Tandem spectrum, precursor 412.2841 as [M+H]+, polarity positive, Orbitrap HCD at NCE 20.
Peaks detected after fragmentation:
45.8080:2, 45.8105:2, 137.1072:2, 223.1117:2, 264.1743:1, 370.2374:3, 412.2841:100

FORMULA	C26H37NO3
GROUPS	ester, alcohol, tertiary amine, benzene ring
NAME	Fesoterodine
SMILES	CC(C)C(=O)Oc1ccc(CO)cc1C(CCN(C(C)C)C(C)C)c1ccccc1
